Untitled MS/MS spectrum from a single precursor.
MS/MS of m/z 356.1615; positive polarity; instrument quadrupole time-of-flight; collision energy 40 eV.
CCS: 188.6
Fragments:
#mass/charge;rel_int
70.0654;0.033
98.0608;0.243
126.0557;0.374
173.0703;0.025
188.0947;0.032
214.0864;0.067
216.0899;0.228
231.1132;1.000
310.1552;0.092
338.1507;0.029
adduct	[M+H]+
fragments	310.1552 C18H20N3O2+; 231.1132 C13H15N2O2+; 216.0899 C12H12N2O2+; 214.0864 C13H12NO2+; 188.0947 C11H12N2O+; 126.0557 C6H8NO2+; 98.0608 C5H8NO+; 70.0654 C4H8N+
formula	C19H21N3O4
groups	amide, lactam, methoxy, benzene ring, pyridine
smiles	COc1cc(OC)cc(-c2cccc(NC(=O)C3CCNC(=O)C3)n2)c1
name	N-[6-(3,5-dimethoxyphenyl)pyridin-2-yl]-2-oxopiperidine-4-carboxamide
